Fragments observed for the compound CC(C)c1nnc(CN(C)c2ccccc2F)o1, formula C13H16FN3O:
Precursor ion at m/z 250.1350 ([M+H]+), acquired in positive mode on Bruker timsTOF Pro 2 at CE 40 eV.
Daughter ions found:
77.039=0.03 = C6H5+
91.055=0.08 = C7H7+
109.045=0.02 = C7H6F+
117.058=0.05
118.064=0.04 = C8H8N+
122.041=0.05 = C7H5FN+
123.048=0.10 = C7H6FN+
136.056=0.02 = C8H7FN+
138.072=1.00 = C8H9FN+
